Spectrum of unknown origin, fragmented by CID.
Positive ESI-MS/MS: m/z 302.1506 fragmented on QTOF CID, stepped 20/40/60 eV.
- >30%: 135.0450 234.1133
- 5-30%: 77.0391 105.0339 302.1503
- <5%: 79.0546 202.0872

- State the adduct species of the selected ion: [M+H]+
- Formula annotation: C16H19N3O3
- Proposed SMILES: COC1CC(c2ncc[nH]2)N(Cc2cccc3c2OCO3)C1
- So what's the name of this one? 2-[(4R)-1-[(1,3-dioxaindan-4-yl)methyl]-4-methoxypyrrolidin-2-yl]-1H-imidazole
